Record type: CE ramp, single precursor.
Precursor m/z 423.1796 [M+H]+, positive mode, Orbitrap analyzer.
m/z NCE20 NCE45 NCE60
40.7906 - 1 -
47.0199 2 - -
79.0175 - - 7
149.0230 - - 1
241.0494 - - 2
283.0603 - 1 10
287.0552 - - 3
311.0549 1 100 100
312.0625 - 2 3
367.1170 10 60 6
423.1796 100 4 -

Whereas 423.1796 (C25H27O6+) is the most intense fragment under gentle conditions, 311.0549 (C17H11O6+) prevails under harsh ones.
{"formula": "C25H26O6", "class": "Phenylpropanoids and polyketides / Flavonoids", "smiles": "CC(C)=CCc1cc(-c2cc(=O)c3c(O)cc(O)c(CC=C(C)C)c3o2)cc(O)c1O", "name": "Epimedokoreanin B"}
